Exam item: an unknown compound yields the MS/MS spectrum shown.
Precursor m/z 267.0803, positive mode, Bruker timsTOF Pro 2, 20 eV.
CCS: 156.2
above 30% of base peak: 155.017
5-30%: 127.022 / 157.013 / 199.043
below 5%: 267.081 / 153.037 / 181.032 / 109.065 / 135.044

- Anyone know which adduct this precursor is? [M+H]+
- What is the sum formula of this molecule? C12H14N2O3S
- Which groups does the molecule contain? benzene ring, imidazole
- Write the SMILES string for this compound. CCOc1ccc(C)cc1S(=O)(=O)n1ccnc1
